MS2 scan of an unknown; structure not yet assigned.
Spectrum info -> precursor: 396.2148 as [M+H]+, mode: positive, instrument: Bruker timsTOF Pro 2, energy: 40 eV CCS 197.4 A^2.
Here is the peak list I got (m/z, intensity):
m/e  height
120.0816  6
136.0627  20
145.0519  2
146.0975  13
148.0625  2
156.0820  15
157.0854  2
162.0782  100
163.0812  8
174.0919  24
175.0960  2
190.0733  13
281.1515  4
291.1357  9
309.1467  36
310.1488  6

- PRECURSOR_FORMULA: C20H26N7O2+
- Composition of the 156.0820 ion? C11H10N+
- NEUTRAL_LOSSES: C4H9NO (morpholine) to 309.1467
- Any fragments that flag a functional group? 136.0627 = protonated adenine
- Composition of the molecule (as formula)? C20H25N7O2
- Which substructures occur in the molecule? amide, tertiary amine, aniline nitrogen, benzene ring, morpholine, imidazole, pyrimidine
- Propose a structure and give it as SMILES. Cc1ccc(CN2CCOCC2)cc1NC(=O)C(C)n1cnc2c(N)ncnc21
